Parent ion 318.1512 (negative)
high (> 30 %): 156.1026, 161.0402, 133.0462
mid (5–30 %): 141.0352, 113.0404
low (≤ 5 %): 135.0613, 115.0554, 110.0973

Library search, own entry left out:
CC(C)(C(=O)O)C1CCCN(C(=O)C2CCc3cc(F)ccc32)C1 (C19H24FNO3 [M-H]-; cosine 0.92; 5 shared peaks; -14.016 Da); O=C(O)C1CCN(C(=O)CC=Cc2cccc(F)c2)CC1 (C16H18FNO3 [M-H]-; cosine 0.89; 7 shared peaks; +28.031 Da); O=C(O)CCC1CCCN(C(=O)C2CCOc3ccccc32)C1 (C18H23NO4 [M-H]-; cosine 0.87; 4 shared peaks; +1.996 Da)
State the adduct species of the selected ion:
[M-H]-
Chemical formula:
C18H22FNO3
Note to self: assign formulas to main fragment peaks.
156.1026 C8H14NO2-; 133.0462 C9H6F-
Please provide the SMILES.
O=C(O)CCC1CCCN(C(=O)CC=Cc2ccc(F)cc2)C1
Which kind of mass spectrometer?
Bruker timsTOF Pro 2
Which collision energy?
60 eV
Collision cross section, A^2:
187.7
